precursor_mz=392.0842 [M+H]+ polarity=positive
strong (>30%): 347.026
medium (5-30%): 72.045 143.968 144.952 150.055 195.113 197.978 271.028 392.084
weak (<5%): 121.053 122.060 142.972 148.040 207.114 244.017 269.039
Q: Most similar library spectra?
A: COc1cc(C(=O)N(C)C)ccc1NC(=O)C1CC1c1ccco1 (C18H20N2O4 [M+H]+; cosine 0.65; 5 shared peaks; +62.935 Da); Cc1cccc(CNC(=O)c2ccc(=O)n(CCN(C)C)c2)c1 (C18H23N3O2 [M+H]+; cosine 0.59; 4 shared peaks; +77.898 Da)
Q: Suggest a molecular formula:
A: C18H18ClN3O3S
Q: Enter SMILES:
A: COc1ccc(C(=O)N(C)C)cc1NCc1cnoc1-c1ccc(Cl)s1
Q: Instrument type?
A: Bruker timsTOF Pro 2
Q: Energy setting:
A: 20/40/60 eV combined
Q: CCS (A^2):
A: 184.9
